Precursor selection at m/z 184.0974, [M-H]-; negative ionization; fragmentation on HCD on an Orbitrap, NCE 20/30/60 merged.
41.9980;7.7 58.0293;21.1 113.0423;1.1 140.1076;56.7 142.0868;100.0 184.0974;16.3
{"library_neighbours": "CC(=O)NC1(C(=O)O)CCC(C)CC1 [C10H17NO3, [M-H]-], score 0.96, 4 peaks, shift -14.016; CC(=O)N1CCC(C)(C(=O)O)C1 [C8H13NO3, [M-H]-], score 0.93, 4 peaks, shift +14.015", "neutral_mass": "185.1052", "formula": "C9H15NO3", "precursor_ion": "C9H14NO3-", "neutral_losses": "C2H2O (ketene) to 142.0868, CO2 (carbon dioxide) to 140.1076", "diagnostic_ions": "41.9980 = cyanate", "smiles": "CC(=O)N1CCCCC1CC(=O)O", "name": "1-Acetyl-2-piperidineacetic Acid"}
